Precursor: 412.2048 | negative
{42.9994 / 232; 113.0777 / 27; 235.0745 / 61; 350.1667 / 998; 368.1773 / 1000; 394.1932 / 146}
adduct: [M-H]-
formula: C21H28BN3O5
rdbe: 10
class: Organic acids and derivatives > Carboxylic acids and derivatives > Amino acids, peptides, and analogues
name: Delanzomib
smiles: CC(C)CC(NC(=O)C(NC(=O)c1cccc(-c2ccccc2)n1)C(C)O)B(O)O
instrument: Orbitrap ID-X, MSn scans merged into one pseudo-MS2
collision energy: stepped or merged NCE 15/20/40/60
